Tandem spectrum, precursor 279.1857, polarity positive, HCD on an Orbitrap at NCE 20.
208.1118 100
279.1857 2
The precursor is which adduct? [M+H]+. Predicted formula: C19H22N2. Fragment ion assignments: 208.1118 C15H14N+. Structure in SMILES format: Cc1ccc(C(=CCN2CCCC2)c2ccccn2)cc1. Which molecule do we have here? triprolidine.
